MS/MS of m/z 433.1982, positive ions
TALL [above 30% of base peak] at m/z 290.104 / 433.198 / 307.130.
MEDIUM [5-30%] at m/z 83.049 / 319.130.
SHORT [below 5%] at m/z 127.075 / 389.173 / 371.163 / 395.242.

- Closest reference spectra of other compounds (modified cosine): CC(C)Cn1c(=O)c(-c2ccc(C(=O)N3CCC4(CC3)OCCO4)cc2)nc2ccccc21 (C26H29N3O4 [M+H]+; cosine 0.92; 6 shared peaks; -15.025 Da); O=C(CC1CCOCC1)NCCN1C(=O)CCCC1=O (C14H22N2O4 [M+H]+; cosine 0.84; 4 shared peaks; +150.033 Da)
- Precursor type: [M+H]+
- Which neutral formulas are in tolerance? C23H24N6O3 (-0.2 ppm), C18H35F2O5PS (-0.4 ppm), C25H33ClO2S (+4.5 ppm); 83 CHNOPSFCl formulas within 5 ppm
- Which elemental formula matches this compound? C23H24N6O3
- Write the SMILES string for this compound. n1nc(CCC(=O)N2CCC3(CC2)OCCO3)n2ccn3nc(-c4ccccc4)cc3c12
- Instrument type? Orbitrap ID-X
- Energy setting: NCE 20
